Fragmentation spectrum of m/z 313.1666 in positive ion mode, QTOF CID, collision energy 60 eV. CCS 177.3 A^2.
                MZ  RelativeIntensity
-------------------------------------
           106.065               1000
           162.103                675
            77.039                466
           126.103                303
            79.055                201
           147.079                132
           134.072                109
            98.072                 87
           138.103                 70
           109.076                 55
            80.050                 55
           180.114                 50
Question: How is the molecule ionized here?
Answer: [M+H]+
Question: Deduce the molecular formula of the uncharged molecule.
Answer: C17H20N4O2
Question: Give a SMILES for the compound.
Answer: CCc1[nH]nc(NC(=O)C2CC(=O)N(c3ccccc3)C2)c1C
